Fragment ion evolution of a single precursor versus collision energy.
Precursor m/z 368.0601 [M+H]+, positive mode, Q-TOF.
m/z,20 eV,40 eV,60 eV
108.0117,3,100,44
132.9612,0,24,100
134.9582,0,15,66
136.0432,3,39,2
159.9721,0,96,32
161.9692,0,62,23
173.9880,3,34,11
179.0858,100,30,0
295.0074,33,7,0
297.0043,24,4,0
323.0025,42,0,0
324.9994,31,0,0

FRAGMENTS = 323.0025 C11H13Cl2N2O3S+, 295.0074 C10H13Cl2N2O2S+, 179.0858 C6H15N2O2S+, 159.9721 C6H4Cl2N+, 136.0432 C4H10NO2S+, 108.0117 C2H6NO2S+
FORMULA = C13H19Cl2N3O3S
SMILES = C(C)CN(CC(=O)Nc1cc(Cl)ccc1Cl)S(=O)(=O)N(C)C
